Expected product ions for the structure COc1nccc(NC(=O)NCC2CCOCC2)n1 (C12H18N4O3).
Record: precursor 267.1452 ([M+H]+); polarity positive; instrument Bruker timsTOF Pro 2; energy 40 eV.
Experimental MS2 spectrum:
# m/z 相対強度 帰属
126.0667 100 C5H8N3O+
109.0403 47 C5H5N2O+
95.0247 11 C4H3N2O+
94.0406 5 C4H4N3+
83.0614 4 C4H7N2+
152.0460 3 C6H6N3O2+
108.0564 3 C5H6N3+
